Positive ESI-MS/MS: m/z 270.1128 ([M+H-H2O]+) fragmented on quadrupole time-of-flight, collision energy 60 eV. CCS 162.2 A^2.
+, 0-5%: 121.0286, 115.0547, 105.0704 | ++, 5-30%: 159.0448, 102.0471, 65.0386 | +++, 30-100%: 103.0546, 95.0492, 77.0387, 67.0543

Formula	C16H17NO4
Smiles	Cc1ccc2oc(C(=O)NC3CCCC3C(=O)O)cc2c1
